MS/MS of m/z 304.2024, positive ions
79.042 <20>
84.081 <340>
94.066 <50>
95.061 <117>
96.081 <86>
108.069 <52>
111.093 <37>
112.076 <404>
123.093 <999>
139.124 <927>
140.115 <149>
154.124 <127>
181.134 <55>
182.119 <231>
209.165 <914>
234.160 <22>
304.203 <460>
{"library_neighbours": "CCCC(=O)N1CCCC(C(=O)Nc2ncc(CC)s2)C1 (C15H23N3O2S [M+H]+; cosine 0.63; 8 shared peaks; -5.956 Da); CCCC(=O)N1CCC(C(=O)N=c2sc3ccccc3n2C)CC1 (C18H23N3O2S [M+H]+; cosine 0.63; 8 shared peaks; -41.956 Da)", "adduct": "[M+H]+", "neutral_mass": "303.1947", "formula": "C17H25N3O2", "fragments": "209.165 C12H21N2O+; 139.124 C8H15N2+; 123.093 C7H11N2+; 112.076 C6H10NO+; 84.081 C5H10N+", "diagnostic_ions": "84.081 = tetrahydropyridinium (piperidine type)", "groups": "amide, pyridine, piperidine", "smiles": "N(CC)(C(=O)C1CCCN(C(=O)CCC)C1)c1ccncc1", "name": "1-butanoyl-N-ethyl-N-(pyridin-4-yl)piperidine-3-carboxamide", "instrument": "Bruker timsTOF Pro 2", "collision_energy": "20/40/60 eV combined", "ccs": "173.6"}
